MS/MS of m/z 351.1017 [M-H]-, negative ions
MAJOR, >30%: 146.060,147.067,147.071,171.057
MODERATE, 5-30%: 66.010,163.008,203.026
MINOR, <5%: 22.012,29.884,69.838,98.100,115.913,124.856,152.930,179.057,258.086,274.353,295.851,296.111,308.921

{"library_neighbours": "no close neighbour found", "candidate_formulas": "C9H14F6N6O2 (+2.1 ppm), C17H16N6OS (-4.7 ppm), C14H19F3N2O3S (+6.0 ppm); 101 CHNOPSFCl formulas within 10 ppm", "formula": "C17H16N6OS", "smiles": "Cc1cc(C)n2nc(SC(C)c3nc4ccccc4c(=O)[nH]3)nc2n1", "instrument": "Bruker timsTOF Pro 2", "collision_energy": "60 eV", "ccs": "261.1"}
